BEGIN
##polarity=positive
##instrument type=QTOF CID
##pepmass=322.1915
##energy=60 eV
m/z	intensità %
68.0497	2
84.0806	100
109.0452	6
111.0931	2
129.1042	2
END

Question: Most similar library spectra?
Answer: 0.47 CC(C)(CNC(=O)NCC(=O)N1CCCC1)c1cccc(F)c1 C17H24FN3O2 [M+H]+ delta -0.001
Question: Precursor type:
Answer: [M+H]+
Question: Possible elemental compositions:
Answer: C17H24FN3O2 (-3.2 ppm), C15H23F4N3 (+4.4 ppm), C15H29FNO3P (-8.4 ppm); 17 CHNOPSFCl formulas within 10 ppm
Question: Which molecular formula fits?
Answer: C17H24FN3O2
Question: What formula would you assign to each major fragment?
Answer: 109.0452 C7H6F+; 84.0806 C5H10N+
Question: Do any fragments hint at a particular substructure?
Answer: 109.0452 = fluorobenzyl
Question: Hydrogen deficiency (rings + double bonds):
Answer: 7
Question: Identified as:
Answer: 3-[2-(4-fluorophenyl)-2-methylpropyl]-1-(2-oxoazepan-3-yl)urea
Question: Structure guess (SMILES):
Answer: C1CCC(NC(=O)NCC(C)(C)c2ccc(F)cc2)C(=O)NC1
